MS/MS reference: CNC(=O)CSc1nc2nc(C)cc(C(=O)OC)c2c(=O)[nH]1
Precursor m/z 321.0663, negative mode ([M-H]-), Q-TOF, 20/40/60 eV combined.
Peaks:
mz,intensity,formula
247.084,100,
321.066,24,C13H13N4O4S-
215.057,20,
186.031,12,C9H4N3O2-
290.023,11,C12H8N3O4S-
264.044,9,C11H10N3O3S-
200.034,7,
262.028,6,C11H8N3O3S-
CCS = 174.0
